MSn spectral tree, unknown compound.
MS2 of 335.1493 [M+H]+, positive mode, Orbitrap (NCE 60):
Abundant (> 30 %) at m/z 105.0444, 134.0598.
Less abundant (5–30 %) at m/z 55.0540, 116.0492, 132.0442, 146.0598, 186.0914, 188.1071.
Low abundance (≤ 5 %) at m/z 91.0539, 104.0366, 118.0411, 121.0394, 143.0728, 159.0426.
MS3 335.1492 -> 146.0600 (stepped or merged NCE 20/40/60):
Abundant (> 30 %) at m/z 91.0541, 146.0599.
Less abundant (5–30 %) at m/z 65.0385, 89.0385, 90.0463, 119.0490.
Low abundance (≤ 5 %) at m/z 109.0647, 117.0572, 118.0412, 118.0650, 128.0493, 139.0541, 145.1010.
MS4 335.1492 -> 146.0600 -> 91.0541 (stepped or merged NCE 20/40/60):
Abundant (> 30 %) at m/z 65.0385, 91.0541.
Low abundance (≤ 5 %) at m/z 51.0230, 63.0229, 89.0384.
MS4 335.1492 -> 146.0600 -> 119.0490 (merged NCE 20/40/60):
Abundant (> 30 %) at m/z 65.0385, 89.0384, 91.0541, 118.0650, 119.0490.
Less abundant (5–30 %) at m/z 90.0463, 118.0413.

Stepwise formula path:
C19H19N4O2+ -(C10H11N3O)-> C9H8NO+ -(C2HNO)-> C7H7+
C19H19N4O2+ -(C10H11N3O)-> C9H8NO+ -(CHN)-> C8H7O+
Q: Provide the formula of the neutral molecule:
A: C19H18N4O2
Q: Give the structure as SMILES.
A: CC(C)C(c1nc(-c2cccnc2)no1)N1Cc2ccccc2C1=O
